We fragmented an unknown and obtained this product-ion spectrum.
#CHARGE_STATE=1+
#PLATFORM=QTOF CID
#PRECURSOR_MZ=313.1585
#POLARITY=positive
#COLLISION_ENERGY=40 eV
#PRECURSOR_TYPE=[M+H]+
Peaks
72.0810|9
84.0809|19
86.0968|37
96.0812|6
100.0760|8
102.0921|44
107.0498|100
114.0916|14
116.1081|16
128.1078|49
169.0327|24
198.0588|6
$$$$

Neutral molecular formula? C15H24N2O3S
Does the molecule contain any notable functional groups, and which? secondary amine, tertiary amine, benzene ring, morpholine
Can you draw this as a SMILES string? CCN1CCOC(CNCc2ccc(S(C)(=O)=O)cc2)C1
Structure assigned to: [(4-ethylmorpholin-2-yl)methyl][(4-methanesulfonylphenyl)methyl]amine
